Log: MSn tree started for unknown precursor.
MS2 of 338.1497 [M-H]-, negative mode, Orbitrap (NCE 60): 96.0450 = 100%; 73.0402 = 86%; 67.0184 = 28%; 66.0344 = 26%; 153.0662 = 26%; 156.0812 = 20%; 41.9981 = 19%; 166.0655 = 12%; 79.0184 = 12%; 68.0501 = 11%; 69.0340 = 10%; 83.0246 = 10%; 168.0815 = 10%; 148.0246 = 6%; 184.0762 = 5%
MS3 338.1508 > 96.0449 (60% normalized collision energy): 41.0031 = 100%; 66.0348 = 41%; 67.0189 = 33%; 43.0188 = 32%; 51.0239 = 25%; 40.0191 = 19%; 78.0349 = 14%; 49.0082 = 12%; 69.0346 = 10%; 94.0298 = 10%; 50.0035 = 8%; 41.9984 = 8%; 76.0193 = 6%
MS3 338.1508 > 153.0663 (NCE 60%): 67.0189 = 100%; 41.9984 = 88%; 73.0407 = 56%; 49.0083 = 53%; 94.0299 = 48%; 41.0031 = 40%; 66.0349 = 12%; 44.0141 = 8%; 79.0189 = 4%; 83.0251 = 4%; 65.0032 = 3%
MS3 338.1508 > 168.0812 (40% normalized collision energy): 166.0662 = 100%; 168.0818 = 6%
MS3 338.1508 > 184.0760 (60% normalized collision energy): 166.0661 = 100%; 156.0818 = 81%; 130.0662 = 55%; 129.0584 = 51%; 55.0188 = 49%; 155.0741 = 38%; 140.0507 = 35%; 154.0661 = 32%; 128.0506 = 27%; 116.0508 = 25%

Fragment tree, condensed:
C19H20N3O3- -(C14H14N2O2)-> C5H6NO-
C19H20N3O3- -(C12H11NO)-> C7H9N2O2-
C19H20N3O3- -(C7H10N2O3)-> C12H10N-
C19H20N3O3- -(C7H10N2O2)-> C12H10NO-
formula: C19H21N3O3
smiles: O=C(CCCc1c[nH]c2ccccc12)NCC(=O)NCc1ccco1
